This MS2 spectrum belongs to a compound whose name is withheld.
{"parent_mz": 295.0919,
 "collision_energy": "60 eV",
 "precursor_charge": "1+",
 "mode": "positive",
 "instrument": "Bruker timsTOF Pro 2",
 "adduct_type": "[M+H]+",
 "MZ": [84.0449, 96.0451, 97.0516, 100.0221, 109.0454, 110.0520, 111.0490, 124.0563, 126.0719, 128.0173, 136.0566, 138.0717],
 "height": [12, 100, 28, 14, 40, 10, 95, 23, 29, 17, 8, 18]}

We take [M+H]+, so the intact neutral weighs 295.0919 - 1.0073 = 294.0846 Da.
Accurate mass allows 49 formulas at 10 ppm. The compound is C14H15FN2O2S (+2.7 ppm, 8 rings plus double bonds).
Given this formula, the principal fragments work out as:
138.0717 C8H9FN+, loss of C6H7NO2S
126.0719 C7H9FN+, loss of C7H7NO2S
124.0563 C7H7FN+, loss of C7H9NO2S
109.0454 C7H6F+, loss of C7H10N2O2S; fluorobenzyl
100.0221 C4H6NS+, loss of C10H10FNO2
Identified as Cc1cc(CSCC(=O)Nc2ccc(C)c(F)c2)on1 (molecular formula C14H15FN2O2S).
